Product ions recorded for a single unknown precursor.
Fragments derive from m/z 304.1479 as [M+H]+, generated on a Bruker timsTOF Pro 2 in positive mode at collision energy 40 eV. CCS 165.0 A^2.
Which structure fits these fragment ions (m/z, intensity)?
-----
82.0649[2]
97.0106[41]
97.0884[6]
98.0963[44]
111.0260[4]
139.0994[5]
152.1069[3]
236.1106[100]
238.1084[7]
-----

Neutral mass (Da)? 303.1405. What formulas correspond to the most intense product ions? 236.1106 C13H18NOS+, 139.0994 C8H13NO+, 111.0260 C6H7S+, 98.0963 C6H12N+, 97.0884 C6H11N+, 97.0106 C5H5S+. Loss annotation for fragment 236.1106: C3H4N2. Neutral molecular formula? C16H21N3OS. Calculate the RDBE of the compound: 8. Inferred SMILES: O=C(CCc1ccsc1)N1CCCCC1Cn1cccn1. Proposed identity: 1-{2-[(1H-pyrazol-1-yl)methyl]piperidin-1-yl}-3-(thiophen-3-yl)propan-1-one.
